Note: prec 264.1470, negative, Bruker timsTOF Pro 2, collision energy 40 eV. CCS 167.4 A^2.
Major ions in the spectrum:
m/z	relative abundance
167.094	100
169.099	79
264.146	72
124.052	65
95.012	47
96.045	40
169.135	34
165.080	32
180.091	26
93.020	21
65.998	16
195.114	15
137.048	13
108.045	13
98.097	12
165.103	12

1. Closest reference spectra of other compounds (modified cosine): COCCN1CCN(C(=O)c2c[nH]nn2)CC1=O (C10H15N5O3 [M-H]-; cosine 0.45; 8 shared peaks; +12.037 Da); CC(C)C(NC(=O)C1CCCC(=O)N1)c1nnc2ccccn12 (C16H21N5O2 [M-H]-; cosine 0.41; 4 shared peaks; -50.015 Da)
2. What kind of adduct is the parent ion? [M-H]-
3. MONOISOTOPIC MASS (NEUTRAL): 265.1539
4. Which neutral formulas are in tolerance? C12H19N5O2 (+1.5 ppm), C9H20FN5O3 (-2.8 ppm), C7H20ClN9 (+4.7 ppm); 7 CHNOPSFCl formulas within 10 ppm
5. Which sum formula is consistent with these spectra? C12H19N5O2
6. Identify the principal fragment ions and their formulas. 169.099 C8H13N2O2-; 167.094 C7H11N4O-; 124.052 C5H6N3O-; 96.045 C5H6NO-; 95.012 C5H3O2-
7. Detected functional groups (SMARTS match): amide, lactam, piperazine
8. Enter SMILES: CC(C)CN1CCN(C(=O)c2c[nH]nn2)C(C)C1=O
